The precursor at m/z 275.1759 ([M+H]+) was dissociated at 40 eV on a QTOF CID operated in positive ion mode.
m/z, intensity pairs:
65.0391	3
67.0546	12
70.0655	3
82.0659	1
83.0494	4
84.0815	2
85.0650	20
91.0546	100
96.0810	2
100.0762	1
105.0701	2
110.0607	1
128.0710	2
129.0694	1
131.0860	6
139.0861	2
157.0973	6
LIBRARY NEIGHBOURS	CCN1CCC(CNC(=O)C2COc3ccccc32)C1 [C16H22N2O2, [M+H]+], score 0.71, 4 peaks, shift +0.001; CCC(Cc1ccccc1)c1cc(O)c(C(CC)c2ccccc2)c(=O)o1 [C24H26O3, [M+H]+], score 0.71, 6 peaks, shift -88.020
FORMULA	C16H22N2O2
FRAGMENTS	157.0973 C7H13N2O2+, 131.0860 C10H11+, 91.0546 C7H7+, 85.0650 C5H9O+, 83.0494 C5H7O+, 70.0655 C4H8N+, 67.0546 C5H7+
RDBE	7
SMILES	CC1CN(C(=O)NC2CCCOC2)C1c1ccccc1
